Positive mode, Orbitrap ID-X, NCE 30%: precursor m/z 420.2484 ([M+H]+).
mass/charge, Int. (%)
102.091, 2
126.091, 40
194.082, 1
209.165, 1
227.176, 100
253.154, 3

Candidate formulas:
C22H33N3O5 (-2.1 ppm), C21H39FNO2PS (-2.8 ppm), C22H39ClFNOS (-3.3 ppm), C15H33N9O3S (-3.8 ppm); 35 CHNOPSFCl formulas within 5 ppm
What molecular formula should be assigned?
C22H33N3O5
Which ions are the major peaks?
227.176 C12H23N2O2+; 126.091 C7H12NO+
Key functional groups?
ester, amide, piperidine
SMILES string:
CCOC(=O)c1c(C)[nH]c(C(=O)N2CCC(CC(=O)NCC3CCCO3)CC2)c1C
